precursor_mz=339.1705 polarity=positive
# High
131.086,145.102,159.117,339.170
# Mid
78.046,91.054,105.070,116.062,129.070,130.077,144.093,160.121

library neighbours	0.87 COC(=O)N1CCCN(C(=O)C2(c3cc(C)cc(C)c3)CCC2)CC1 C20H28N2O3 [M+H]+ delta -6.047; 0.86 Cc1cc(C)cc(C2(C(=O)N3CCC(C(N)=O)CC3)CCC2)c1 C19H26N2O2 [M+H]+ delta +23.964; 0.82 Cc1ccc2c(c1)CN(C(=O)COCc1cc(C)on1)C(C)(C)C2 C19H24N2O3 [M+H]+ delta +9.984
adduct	[M+H]+
candidate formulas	C20H22N2O3 (+0.5 ppm), C12H23F5N2O3 (+1.0 ppm), C12H26N4O5S (+2.5 ppm), C12H27ClN6OS (-6.9 ppm); 45 CHNOPSFCl formulas within 10 ppm
formula	C20H22N2O3
fragments	159.117 C12H15+; 145.102 C11H13+; 131.086 C10H11+; 129.070 C10H9+; 91.054 C7H7+
smiles	c1(C)cc(C)cc(C2(C(=O)NCc3ccc([N+](=O)[O-])cc3)CCC2)c1
instrument	Bruker timsTOF Pro 2
collision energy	20/40/60 eV combined
ccs	189.4
